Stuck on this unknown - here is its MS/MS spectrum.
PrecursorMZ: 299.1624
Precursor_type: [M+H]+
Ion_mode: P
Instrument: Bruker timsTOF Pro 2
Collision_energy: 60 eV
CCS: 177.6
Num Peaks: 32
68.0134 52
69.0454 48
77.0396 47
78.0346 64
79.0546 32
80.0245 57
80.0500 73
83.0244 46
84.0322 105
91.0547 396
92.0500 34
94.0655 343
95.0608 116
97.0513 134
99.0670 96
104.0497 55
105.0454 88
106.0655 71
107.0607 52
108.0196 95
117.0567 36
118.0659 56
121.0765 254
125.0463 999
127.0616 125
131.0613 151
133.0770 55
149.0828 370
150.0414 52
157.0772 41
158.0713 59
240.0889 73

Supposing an [M+H]+ ion, M works out to 299.1624 - 1.0073 = 298.1551 Da.
Even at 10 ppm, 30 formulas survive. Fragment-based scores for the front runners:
C12H19FN6O2 -0.8 ppm, 97%
C13H23N4O2P -2.5 ppm, 98%
C15H18N6O +3.1 ppm, 100%
C15H18N6O was retained as the molecular formula: +3.1 ppm, RDBE 10, best fragment agreement.
Main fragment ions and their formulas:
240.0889 C12H10N5O+, loss of C3H9N
131.0613 C8H7N2+, loss of C7H12N4O
105.0454 C6H5N2+, loss of C9H14N4O
99.0670 C3H7N4+, loss of C12H12N2O
97.0513 C3H5N4+, loss of C12H14N2O
91.0547 C7H7+, loss of C8H12N6O
80.0245 C3H2N3+, loss of C12H17N3O
The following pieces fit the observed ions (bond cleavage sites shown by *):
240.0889 *c1n[nH]c(N)c1-c1nc(-c2ccc(C)cc2)no1
99.0670 *Nc1n[nH]c(N)c1*
97.0513 *Nc1n[nH]c(N)c1*
91.0547 *c1ccc(C)cc1
This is 4-[3-(4-methylphenyl)-1,2,4-oxadiazol-5-yl]-N3-(propan-2-yl)-1H-pyrazole-3,5-diamine (C15H18N6O): Cc1ccc(-c2noc(-c3c(NC(C)C)n[nH]c3N)n2)cc1
